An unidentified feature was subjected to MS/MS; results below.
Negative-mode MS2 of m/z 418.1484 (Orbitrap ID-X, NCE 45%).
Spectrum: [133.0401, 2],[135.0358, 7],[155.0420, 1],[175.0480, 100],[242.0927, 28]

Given [M-H]-, one obtains M = 418.1484 + 1.0073 = 419.1557 Da.
We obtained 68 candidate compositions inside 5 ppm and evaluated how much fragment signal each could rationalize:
C16H27FN5O3PS +0.1 ppm, 100%
C15H21ClF3N9 -0.9 ppm, 98%
C15H23F2N7O3S +1.3 ppm, 100%
C20H20F3N5O2 -2.9 ppm, 100%
Rather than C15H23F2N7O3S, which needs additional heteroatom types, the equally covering C20H20F3N5O2 is selected (-2.9 ppm, RDBE 12).
Peak-by-peak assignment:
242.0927 C13H12N3O2-, loss of C7H7F3N2
175.0480 C7H6F3N2-, loss of C13H13N3O2
135.0358 C7H4FN2-, loss of C13H15F2N3O2
Fragment-to-structure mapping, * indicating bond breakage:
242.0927 *C1CCCN(C(=O)c2cc(-c3ccco3)[nH]n2)C1
175.0480 *N(C)c1ncccc1C(F)(F)F
What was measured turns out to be CN(c1ncccc1C(F)(F)F)C1CCCN(C(=O)c2cc(-c3ccco3)[nH]n2)C1, i.e. C20H20F3N5O2.
